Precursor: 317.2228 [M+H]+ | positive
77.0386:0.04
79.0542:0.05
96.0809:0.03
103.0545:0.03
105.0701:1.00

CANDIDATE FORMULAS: C12H28N8S (-0.8 ppm), C19H28N2O2 (+1.4 ppm), C17H33O3P (-3.8 ppm), C14H29ClN6 (+4.1 ppm), C15H24N8 (+9.9 ppm); 12 CHNOPSFCl formulas within 10 ppm
FORMULA: C19H28N2O2
DIAGNOSTIC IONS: 77.0386 = phenyl
SMILES: Cc1ccc(CN2CCC(CNC(=O)C3(O)CCC3)CC2)cc1
INSTRUMENT: Bruker timsTOF Pro 2
COLLISION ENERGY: 40 eV
CCS: 176.4
